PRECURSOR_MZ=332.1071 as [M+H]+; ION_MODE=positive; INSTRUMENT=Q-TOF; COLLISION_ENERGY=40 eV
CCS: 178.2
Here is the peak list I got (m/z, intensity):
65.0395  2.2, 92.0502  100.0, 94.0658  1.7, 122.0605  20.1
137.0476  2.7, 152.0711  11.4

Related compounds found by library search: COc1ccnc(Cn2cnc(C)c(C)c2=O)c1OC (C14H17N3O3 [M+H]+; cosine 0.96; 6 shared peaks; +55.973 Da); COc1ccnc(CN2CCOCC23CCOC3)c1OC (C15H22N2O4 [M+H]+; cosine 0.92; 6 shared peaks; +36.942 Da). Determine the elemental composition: C16H17N3O3S. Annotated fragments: 152.0711 C8H10NO2+, 122.0605 C7H8NO+, 92.0502 C6H6N+. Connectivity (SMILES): CCc1cc2c(=O)n(Cc3nccc(OC)c3OC)cnc2s1.
